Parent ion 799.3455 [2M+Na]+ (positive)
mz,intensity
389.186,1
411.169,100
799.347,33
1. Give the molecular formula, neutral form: C24H24N2O3
2. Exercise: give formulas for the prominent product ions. 411.169 C24H24N2NaO3+
3. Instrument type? Bruker timsTOF Pro 2
4. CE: 20 eV
5. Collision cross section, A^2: 264.7
